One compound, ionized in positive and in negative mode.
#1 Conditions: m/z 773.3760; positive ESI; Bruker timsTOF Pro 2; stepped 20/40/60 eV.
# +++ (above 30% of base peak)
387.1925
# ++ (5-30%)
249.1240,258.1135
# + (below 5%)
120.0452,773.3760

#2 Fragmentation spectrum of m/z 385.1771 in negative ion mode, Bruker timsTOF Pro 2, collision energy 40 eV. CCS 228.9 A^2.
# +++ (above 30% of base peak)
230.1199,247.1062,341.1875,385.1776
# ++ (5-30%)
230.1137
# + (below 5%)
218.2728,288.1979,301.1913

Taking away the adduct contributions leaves 386.1844 from 773.3760 as [2M+H]+, 386.1844 from 385.1771 as [M-H]-.
{"formula": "C21H26N2O5", "fragments": "from the [M-H]- precursor, 341.1875 C20H25N2O3-; 230.1199 C14H16NO2-", "smiles": "O=C(O)C1CCN(C(=O)c2ccc(NC(=O)C3CC34CCOCC4)cc2)CC1", "name": "1-(4-{6-oxaspiro[2.5]octane-1-amido}benzoyl)piperidine-4-carboxylic acid"}
